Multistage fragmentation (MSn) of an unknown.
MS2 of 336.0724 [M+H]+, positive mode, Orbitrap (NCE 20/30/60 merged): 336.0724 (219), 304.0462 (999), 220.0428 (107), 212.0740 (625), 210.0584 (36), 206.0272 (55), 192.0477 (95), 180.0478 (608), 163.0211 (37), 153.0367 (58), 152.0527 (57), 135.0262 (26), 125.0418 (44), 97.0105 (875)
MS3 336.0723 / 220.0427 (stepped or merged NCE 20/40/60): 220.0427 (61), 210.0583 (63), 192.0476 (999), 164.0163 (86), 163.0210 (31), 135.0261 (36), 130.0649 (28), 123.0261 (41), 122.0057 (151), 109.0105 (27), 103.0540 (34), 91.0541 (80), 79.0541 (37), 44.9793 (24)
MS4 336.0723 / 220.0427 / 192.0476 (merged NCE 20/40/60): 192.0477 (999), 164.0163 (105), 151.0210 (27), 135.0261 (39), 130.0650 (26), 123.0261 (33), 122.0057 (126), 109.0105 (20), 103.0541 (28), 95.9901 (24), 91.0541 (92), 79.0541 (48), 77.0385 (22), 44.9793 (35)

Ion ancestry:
C16H18NO3S2+, minus C5H8OS gives C11H10NO2S+, minus CO gives C10H10NOS+
Q: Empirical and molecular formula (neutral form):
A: C16H17NO3S2
Q: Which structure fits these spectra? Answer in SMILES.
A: COC(=O)c1c(NC(=O)Cc2cccs2)sc2c1CCCC2
